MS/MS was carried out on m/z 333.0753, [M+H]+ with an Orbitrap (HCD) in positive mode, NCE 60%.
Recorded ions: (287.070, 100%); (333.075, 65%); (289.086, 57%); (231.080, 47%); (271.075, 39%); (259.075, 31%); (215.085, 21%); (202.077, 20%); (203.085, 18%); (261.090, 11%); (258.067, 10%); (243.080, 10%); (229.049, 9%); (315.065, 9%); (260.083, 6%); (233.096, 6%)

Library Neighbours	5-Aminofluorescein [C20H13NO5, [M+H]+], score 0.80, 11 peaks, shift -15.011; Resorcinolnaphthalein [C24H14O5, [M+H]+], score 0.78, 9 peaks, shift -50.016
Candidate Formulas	C10H10F2N6O5 (-0.2 ppm), C20H12O5 (-1.4 ppm), C14H18Cl2N2O3 (-4.3 ppm); 50 CHNOPSFCl formulas within 5 ppm
Formula	C20H12O5
Fragments	289.086 C19H13O3+; 287.070 C19H11O3+; 271.075 C19H11O2+; 261.090 C18H13O2+; 259.075 C18H11O2+
Rdbe	15
Groups	lactone; phenol; benzene ring
Smiles	c1c(O)ccc2c1Oc1cc(O)ccc1C21OC(=O)c2ccccc21
Name	fluorescein
